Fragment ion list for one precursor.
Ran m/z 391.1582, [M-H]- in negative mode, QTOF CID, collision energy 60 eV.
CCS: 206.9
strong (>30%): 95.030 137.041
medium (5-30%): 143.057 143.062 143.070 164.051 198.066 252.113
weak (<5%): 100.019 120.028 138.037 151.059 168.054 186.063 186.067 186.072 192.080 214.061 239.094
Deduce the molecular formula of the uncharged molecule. C22H21FN4O2
Output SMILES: O=C(NC1CCN(C(=O)c2ccc(-n3ccnc3)cc2)CC1)c1ccc(F)cc1
